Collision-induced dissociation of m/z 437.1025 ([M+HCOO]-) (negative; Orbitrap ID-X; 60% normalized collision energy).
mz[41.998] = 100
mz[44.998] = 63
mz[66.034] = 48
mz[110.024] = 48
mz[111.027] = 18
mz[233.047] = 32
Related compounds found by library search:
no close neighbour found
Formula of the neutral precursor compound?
C21H17ClN4O2
What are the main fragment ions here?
66.034 C4H4N-, 41.998 CNO-
Best-matching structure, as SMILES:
C(c1nc(-c2ccccc2)no1)n1cccc1C(=O)NCc1cccc(Cl)c1
